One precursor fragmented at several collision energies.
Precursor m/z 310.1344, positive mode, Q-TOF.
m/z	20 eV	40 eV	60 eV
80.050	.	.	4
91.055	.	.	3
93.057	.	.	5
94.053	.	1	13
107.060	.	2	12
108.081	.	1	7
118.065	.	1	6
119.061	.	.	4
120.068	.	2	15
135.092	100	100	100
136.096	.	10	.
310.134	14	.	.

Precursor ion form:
[M+H]+
Molecular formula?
C13H19N5O2S
In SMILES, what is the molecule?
CN(Cc1cn2c(n1)CCCC2)S(=O)(=O)c1cnn(C)c1
